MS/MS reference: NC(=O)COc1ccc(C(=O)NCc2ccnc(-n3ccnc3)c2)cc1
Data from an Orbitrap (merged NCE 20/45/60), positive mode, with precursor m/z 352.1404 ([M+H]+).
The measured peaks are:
High (over 30%):
173.082 [C9H9N4+] 352.140 [C18H18N5O3+] 121.028 [C7H5O2+] 294.112 174.090
Mid (5 to 30%):
145.064 [C8H7N3+] 69.045 [C3H5N2+] 159.079
Low (up to 5%):
146.071 [C8H8N3+] 307.119 [C17H15N4O2+] 158.071 [C9H8N3+] 266.117 295.119 [C16H15N4O2+] 106.053 [C6H6N2+]
